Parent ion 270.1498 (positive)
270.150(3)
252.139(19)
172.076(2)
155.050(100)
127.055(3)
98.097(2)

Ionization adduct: [M+H]+. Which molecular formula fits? C17H19NO2. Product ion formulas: 252.139 C17H18NO+, 155.050 C11H7O+. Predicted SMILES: O=C(NCC1CCCC1O)c1ccc2ccccc2c1. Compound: N-{[(1R,2S)-2-hydroxycyclopentyl]methyl}naphthalene-2-carboxamide. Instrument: Bruker timsTOF Pro 2. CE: 20 eV. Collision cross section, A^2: 240.0.
